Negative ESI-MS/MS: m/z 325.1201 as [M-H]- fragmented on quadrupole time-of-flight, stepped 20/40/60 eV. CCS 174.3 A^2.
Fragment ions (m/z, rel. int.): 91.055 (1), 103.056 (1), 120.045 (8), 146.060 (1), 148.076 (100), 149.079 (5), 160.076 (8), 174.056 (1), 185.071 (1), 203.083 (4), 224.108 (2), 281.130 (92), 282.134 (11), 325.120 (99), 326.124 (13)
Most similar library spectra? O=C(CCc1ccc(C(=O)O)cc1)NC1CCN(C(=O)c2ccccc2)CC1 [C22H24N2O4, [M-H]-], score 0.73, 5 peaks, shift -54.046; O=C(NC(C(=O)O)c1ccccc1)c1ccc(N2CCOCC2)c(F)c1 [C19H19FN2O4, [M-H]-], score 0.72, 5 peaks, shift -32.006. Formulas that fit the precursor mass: C18H18N2O4 (+2.2 ppm), C18H18F4O (-6.1 ppm), C11H20F6N2S (+6.9 ppm), C12H23ClN2O6 (+8.9 ppm); 55 CHNOPSFCl formulas within 10 ppm. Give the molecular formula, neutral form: C18H18N2O4. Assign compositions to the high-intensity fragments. 281.130 C17H17N2O2-, 203.083 C11H11N2O2-, 160.076 C10H10NO-, 148.076 C9H10NO-, 120.045 C7H6NO-. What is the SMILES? CNC(=O)c1cccc(CCNC(=O)c2ccc(C(=O)O)cc2)c1. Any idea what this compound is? 4-({2-[3-(methylcarbamoyl)phenyl]ethyl}carbamoyl)benzoic acid.
